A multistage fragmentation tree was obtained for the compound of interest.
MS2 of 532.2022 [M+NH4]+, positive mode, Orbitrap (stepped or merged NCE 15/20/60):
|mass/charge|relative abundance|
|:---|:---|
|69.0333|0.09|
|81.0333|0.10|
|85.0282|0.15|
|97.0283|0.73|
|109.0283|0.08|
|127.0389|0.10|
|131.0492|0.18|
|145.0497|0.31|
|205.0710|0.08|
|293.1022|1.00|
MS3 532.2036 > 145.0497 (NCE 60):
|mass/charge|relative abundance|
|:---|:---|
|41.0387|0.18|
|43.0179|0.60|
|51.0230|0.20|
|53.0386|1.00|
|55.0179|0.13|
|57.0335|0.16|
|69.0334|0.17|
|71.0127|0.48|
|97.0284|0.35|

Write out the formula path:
C23H34NO13+ -(C17H25NO9)-> C6H9O4+
Q: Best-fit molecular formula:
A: C23H30O13
Q: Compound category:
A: Cinnamic acids and derivatives / Cinnamic acid esters
Q: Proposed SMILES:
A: CC(=O)OCC1OC(OC2(CO)OC(CO)C(OC(=O)C=Cc3ccccc3)C2O)C(O)C(O)C1O
